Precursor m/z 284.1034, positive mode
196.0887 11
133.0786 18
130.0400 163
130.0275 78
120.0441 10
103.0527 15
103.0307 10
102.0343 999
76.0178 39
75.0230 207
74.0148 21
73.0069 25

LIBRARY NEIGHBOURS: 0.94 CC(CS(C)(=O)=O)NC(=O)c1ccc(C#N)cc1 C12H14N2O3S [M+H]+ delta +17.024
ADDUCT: [M+H]+
FORMULA: C15H13N3O3
GROUPS: amide, imide, nitrile, benzene ring
SMILES: N#Cc1ccc(C(=O)N(C2CC2)C2CC(=O)NC2=O)cc1
INSTRUMENT: Bruker timsTOF Pro 2
COLLISION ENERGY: 60 eV
CCS: 165.2
